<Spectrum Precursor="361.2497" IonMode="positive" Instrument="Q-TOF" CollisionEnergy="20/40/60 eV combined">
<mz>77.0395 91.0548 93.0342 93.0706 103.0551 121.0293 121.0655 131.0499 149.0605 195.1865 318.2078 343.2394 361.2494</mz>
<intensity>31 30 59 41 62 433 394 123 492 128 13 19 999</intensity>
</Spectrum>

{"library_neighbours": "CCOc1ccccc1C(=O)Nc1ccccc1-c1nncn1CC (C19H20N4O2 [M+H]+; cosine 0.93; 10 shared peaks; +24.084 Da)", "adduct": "[M+H]+", "formula": "C21H32N2O3", "precursor_ion": "C21H33N2O3+", "fragments": "195.1865 C12H23N2+, 149.0605 C9H9O2+, 131.0499 C9H7O+, 121.0655 C8H9O+, 121.0293 C7H5O2+, 103.0551 C8H7+, 93.0706 C7H9+, 93.0342 C6H5O+", "diagnostic_ions": "77.0395 = phenyl", "name": "1-cyclopentyl-3-[4-(2-ethoxybenzoyl)piperazin-1-yl]propan-2-ol", "smiles": "CCOc1ccccc1C(=O)N1CCN(CC(O)CC2CCCC2)CC1"}
